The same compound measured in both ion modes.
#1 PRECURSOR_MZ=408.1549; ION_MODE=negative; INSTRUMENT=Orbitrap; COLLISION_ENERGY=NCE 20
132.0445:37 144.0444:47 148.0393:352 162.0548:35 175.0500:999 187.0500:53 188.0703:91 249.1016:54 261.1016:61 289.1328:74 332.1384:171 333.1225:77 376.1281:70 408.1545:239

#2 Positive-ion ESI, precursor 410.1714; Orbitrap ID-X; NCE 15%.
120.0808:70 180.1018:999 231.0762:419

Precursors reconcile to 409.1622 from 408.1549 as [M-H]-, 409.1641 from 410.1714 as [M+H]+.
MolecularFormula:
C22H23N3O5
Peak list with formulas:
from the [M+H]+ precursor, 231.0762 C12H11N2O3+, 180.1018 C10H14NO2+, 120.0808 C8H10N+
In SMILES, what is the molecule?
COC(=O)C(Cc1ccccc1)NC(=O)CCC1NC(=O)c2ccccc2NC1=O
